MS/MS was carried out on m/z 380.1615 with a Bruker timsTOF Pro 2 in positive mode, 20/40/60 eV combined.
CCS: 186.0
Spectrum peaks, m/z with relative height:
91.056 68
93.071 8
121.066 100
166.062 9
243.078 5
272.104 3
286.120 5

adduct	[M+H]+
fragments	166.062 C7H8N3O2+; 121.066 C8H9O+; 91.056 C7H7+
diagnostic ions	91.056 = benzyl/tropylium
formula	C21H21N3O4
groups	amide, methoxy, benzene ring
smiles	COc1ccccc1CNC(=O)c1ccc(=O)n(CCOc2ccccc2)n1
name	N-[(2-methoxyphenyl)methyl]-6-oxo-1-(2-phenoxyethyl)-1,6-dihydropyridazine-3-carboxamide
